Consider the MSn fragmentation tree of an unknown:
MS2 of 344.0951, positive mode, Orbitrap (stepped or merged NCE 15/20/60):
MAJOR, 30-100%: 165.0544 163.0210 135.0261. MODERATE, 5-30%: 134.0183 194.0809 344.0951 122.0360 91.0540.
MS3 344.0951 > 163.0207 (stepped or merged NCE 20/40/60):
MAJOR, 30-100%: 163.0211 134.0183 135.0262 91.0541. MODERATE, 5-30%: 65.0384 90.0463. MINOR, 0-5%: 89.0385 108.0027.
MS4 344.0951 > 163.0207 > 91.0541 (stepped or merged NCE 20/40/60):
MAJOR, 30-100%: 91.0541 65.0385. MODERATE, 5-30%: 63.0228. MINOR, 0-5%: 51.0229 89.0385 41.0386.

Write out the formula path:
C18H18NO4S+ -(C9H11NO3)-> C9H7OS+ -(C2OS)-> C7H7+
Adduct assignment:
[M+H]+
What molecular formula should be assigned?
C18H17NO4S
Propose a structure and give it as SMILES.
COc1cccc(C(=O)NCc2cc(-c3ccoc3)cs2)c1OC
